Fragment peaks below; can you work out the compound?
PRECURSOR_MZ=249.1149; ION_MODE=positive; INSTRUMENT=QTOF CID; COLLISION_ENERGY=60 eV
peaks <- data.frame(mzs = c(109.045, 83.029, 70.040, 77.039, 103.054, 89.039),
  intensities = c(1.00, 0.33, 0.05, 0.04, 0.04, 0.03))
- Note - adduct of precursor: [M+H]+
- Molecular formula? C12H13FN4O
- Detected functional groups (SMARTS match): amide, benzene ring, aryl fluoride
- Identify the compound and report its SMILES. CC(C(=O)NCc1ccccc1F)n1cncn1
